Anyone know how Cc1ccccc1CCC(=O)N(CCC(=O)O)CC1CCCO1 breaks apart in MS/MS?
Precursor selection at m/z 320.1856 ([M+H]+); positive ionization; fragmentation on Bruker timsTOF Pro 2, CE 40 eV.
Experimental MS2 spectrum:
70.0656 : 8 | 85.0653 : 20 | 96.0813 : 6 | 105.0705 : 80
114.0920 : 100 | 119.0864 : 73 | 156.1021 : 6 | 174.1133 : 51
CCS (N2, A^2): 171.4
